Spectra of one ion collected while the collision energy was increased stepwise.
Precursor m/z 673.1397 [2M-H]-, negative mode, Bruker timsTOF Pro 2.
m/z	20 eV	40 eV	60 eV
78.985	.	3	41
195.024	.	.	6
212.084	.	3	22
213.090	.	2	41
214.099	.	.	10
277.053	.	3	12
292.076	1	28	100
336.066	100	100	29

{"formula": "C14H15N3O5S", "smiles": "CS(=O)(=O)c1nc(C(=O)N2CCCC2C(=O)O)c2ccccn12"}
